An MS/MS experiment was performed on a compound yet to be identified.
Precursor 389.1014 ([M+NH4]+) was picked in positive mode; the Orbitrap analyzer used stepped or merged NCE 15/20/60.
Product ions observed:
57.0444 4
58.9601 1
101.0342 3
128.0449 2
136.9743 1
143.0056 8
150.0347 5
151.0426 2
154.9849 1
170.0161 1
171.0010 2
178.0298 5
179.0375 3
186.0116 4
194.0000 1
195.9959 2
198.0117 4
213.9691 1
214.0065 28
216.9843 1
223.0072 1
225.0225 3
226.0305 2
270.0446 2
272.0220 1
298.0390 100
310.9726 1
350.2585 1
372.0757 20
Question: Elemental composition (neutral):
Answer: C15H15ClFN3O5
Question: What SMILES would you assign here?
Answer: CCOC(=O)C(C)Oc1cc(-n2c(=O)cnn(C)c2=O)c(F)cc1Cl
